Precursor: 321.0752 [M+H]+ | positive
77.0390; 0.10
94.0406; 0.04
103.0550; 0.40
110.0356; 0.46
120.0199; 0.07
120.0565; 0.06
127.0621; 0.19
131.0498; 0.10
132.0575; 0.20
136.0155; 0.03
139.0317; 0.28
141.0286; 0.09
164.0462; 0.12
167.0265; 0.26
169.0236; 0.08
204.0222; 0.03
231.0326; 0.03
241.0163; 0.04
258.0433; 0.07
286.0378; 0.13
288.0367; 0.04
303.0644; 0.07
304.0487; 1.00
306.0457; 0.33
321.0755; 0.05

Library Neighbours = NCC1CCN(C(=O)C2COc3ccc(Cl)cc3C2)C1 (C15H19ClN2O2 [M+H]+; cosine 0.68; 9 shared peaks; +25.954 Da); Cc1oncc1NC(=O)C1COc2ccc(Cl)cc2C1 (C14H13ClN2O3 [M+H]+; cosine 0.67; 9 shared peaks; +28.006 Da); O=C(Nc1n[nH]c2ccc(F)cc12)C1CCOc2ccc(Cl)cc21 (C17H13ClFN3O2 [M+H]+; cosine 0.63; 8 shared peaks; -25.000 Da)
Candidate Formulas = C14H13ClN4O3 (+1.0 ppm), C13H13N4O4P (+1.5 ppm), C12H9FN6O4 (+3.1 ppm), C9H13ClF4N4O2 (+5.0 ppm); 91 CHNOPSFCl formulas within 10 ppm
Formula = C14H13ClN4O3
Precursor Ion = C14H14ClN4O3+
Diagnostic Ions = 77.0390 = phenyl
Smiles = NC(=O)c1[nH]ncc1NC(=O)C1COc2ccc(Cl)cc2C1
Instrument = Bruker timsTOF Pro 2
Collision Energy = stepped 20/40/60 eV
Ccs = 171.1
